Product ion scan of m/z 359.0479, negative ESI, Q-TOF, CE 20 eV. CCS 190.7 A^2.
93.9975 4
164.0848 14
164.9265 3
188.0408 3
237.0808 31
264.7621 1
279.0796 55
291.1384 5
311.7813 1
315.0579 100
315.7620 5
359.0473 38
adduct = [M-H]-
formula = C14H17ClN2O5S
precursor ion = C14H16ClN2O5S-
name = 2-chloro-5-(1-methanesulfonylpiperidine-4-amido)benzoic acid
smiles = CS(=O)(=O)N1CCC(C(=O)Nc2ccc(Cl)c(C(=O)O)c2)CC1
